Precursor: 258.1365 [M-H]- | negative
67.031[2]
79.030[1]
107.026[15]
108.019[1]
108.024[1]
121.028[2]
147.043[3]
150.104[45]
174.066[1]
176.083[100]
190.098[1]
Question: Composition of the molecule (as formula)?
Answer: C13H17N5O
Question: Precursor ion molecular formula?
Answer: C13H16N5O-
Question: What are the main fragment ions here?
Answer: 176.083 C9H10N3O-, 150.104 C8H12N3-, 107.026 C5H3N2O-
Question: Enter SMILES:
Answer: O=C(Cn1cccn1)Nc1cc(C2CCCC2)[nH]n1
Question: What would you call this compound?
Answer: N-(5-cyclopentyl-1H-pyrazol-3-yl)-2-(1H-pyrazol-1-yl)acetamide
Question: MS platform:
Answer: Bruker timsTOF Pro 2
Question: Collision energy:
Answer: 40 eV
Question: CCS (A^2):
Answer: 167.0
